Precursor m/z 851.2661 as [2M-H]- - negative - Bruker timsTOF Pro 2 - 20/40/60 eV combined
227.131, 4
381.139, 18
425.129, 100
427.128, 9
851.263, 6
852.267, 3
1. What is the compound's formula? C21H22N4O4S
2. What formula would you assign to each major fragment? 425.129 C21H21N4O4S-, 381.139 C20H21N4O2S-, 227.131 C13H15N4-
3. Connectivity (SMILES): Cc1ccc(C(=O)O)cc1S(=O)(=O)Nc1cccc(-c2nnc3n2CCCCC3)c1
